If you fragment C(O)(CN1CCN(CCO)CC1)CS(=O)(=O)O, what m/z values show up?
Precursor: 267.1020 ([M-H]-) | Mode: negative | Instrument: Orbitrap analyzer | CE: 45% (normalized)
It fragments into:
267.1011 38 C9H19N2O5S-
249.0905 5 C9H17N2O4S-
94.9803 96 CH3O3S-
79.9568 100 O3S-
64.9697 3 HO2S-
